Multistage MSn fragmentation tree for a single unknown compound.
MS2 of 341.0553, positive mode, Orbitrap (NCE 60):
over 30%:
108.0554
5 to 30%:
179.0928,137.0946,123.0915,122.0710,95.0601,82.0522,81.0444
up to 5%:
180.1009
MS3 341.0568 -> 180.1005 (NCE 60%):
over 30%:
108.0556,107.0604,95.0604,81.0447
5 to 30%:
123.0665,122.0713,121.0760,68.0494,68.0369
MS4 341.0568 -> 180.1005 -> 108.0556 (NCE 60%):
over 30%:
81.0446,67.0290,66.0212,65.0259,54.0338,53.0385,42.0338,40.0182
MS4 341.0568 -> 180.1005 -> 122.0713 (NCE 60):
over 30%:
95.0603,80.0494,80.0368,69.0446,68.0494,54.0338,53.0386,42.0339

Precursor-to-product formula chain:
C14H15Cl2N4O2+ -(C6H3Cl2O)-> C8H12N4O+ -(C3H6NO)-> C5H6N3+
adduct	[M+H]+
formula	C14H14Cl2N4O2
smiles	CC(Oc1cc(Cl)ccc1Cl)C(=O)NN=Cc1ccnn1C
